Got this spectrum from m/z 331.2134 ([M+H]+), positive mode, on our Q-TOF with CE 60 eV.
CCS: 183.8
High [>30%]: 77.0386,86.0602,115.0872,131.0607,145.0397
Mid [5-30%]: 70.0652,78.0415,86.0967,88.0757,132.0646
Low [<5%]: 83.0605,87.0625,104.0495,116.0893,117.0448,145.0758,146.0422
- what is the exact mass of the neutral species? 330.2056
- Give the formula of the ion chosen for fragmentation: C18H27N4O2+
- Key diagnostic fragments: 77.0386 = phenyl
- Deduce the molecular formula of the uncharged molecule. C18H26N4O2
- Identify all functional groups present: amide; tertiary amine; benzene ring
- What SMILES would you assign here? CCN(CCc1nc(-c2ccccc2)no1)CC(=O)NC(C)(C)C
